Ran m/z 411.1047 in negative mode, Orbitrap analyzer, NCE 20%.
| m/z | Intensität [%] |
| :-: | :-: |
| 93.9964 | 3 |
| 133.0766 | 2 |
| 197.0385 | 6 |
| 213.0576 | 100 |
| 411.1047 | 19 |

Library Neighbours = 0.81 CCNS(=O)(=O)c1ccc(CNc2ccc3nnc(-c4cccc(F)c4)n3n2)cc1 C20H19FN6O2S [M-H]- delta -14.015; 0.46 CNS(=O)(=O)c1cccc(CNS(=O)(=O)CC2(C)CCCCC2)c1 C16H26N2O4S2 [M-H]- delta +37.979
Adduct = [M-H]-
Neutral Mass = 412.1118
Formula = C19H17FN6O2S
Fragments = 197.0385 C8H9N2O2S-; 93.9964 CH4NO2S-
Smiles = CNS(=O)(=O)c1ccc(CNc2ccc3nnc(-c4ccccc4F)n3n2)cc1
